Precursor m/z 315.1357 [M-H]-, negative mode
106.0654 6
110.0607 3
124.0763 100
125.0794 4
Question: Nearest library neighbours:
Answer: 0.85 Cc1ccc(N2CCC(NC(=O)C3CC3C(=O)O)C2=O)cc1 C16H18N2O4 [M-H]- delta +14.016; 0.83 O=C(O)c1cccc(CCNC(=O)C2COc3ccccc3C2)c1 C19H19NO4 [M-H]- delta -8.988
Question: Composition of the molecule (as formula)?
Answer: C17H20N2O4
Question: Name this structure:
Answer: 4-{[5-(propan-2-yl)-1,3-oxazol-2-yl]methyl}-2,3,4,5-tetrahydro-1,4-benzoxazepine-5-carboxylic acid
Question: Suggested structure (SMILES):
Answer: CC(C)c1cnc(CN2CCOc3ccccc3C2C(=O)O)o1
Question: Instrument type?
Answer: Bruker timsTOF Pro 2
Question: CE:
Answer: 20 eV
Question: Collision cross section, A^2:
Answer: 188.9
